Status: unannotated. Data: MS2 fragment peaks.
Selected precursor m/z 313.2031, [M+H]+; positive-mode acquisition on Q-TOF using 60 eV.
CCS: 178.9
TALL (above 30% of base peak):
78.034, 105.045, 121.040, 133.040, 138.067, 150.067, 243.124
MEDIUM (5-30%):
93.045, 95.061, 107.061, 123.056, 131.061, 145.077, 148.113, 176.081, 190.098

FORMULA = C18H24N4O
SMILES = CC1CCCN(c2cc(C(=O)NC3CCC(C#N)C3)ccn2)C1
